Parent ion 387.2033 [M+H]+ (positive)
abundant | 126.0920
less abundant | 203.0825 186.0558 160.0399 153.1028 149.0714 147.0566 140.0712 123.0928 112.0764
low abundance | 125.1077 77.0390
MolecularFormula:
C20H26N4O4
Assigned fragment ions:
186.0558 C11H8NO2+, 153.1028 C8H13N2O+, 149.0714 C8H9N2O+, 126.0920 C7H12NO+, 112.0764 C6H10NO+
Any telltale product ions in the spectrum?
77.0390 = phenyl
Output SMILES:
COc1ccc(-c2noc(CCCC(=O)N3CCN(C)C(=O)C3(C)C)n2)cc1
MS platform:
Bruker timsTOF Pro 2
Which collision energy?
60 eV
CCS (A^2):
196.5
